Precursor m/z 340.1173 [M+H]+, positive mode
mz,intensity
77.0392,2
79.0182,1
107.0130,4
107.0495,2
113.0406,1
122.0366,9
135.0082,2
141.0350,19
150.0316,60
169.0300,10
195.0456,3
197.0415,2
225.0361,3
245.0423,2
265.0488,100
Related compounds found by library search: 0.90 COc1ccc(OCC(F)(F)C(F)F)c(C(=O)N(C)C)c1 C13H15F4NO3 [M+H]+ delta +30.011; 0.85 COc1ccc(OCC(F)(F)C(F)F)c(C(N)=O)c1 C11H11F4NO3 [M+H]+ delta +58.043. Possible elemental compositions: C14H17F4NO4 (+1.9 ppm), C15H13N7O3 (+6.0 ppm), C13H23FNO4PS (+9.1 ppm); 69 CHNOPSFCl formulas within 10 ppm. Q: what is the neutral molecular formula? C14H17F4NO4. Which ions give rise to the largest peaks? 265.0488 C11H9F4O3+, 225.0361 C11H7F2O3+, 150.0316 C8H6O3+, 122.0366 C7H6O2+. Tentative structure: COc1ccc(OCC(F)(F)C(F)F)c(C(=O)NCC(C)O)c1. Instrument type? Bruker timsTOF Pro 2. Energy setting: 40 eV. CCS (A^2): 168.8.
